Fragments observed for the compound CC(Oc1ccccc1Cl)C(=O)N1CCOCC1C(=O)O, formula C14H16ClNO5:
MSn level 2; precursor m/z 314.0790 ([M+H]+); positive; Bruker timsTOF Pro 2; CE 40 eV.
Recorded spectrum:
84.0452 = 3 [C4H6NO+]
84.0810 = 3 [C5H10N+]
86.0599 = 23 [C4H8NO+]
91.0547 = 49 [C7H7+]
102.0447 = 2 [C8H6+]
111.0002 = 7 [C6H4Cl+]
111.0677 = 3 [C6H9NO+]
112.0771 = 7 [C6H10NO+]
119.0494 = 5 [C8H7O+]
120.0569 = 19
125.0139 = 3 [C7H6Cl+]
127.0316 = 6 [C7H8Cl+]
127.0368 = 3
132.0681 = 10
137.0161 = 15 [C8H6Cl+]
155.0263 = 100 [C8H8ClO+]
158.0798 = 3 [C7H12NO3+]
187.0853 = 3
